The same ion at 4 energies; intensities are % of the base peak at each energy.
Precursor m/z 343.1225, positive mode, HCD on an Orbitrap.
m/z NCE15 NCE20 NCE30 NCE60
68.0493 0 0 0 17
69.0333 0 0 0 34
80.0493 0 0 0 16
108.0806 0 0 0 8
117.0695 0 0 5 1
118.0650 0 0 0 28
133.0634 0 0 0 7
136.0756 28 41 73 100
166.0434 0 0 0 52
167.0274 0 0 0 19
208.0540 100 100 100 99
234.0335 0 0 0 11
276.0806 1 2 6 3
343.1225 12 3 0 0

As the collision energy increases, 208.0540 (C9H10N3OS+) gives way to 136.0756 (C8H10NO+) as the dominant ion.
{"adduct": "[M+H]+", "formula": "C17H18N4O2S", "smiles": "CC(=O)Nc1ccc2nc(NC(=O)CCCn3cccc3)sc2c1"}
